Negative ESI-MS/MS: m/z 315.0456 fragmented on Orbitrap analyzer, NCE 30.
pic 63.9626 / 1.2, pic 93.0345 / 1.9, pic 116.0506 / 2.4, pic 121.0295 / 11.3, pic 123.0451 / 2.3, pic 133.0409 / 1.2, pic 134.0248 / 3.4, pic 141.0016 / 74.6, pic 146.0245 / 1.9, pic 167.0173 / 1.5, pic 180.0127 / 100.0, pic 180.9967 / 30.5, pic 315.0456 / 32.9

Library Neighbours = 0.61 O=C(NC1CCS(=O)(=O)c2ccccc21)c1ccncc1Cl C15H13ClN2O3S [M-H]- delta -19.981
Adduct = [M-H]-
Formula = C15H12N2O4S
Groups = lactam; sulfone; benzene ring
Smiles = O=C1NN=C(CS(=O)(=O)c2ccccc2)Oc2ccccc21
